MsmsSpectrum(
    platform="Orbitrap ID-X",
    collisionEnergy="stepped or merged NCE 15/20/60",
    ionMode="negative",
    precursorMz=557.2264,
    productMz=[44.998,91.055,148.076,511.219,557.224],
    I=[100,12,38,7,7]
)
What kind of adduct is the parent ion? [M+HCOO]-
Which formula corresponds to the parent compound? C29H31F3N2O3
List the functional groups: amide; methoxy; tertiary amine; benzene ring; trifluoromethyl
Compound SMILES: CNC(=O)C(c1ccccc1)N1CCc2cc(OC)c(OC)cc2C1CCc1ccc(C(F)(F)F)cc1
What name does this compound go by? Almorexant
